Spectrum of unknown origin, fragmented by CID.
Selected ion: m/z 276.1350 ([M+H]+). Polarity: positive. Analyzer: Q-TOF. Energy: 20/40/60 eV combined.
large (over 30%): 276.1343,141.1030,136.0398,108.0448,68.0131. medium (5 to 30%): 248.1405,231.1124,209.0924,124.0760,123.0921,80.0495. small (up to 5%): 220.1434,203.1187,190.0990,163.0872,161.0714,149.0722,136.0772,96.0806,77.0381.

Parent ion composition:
C14H18N3O3+
Loss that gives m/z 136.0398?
C7H12N2O
Formula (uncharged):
C14H17N3O3
Hydrogen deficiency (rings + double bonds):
8
Please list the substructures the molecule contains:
amide; lactam; piperidine
Tentative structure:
O=C1NCC2C1CCCN2C(=O)c1conc1C1CC1
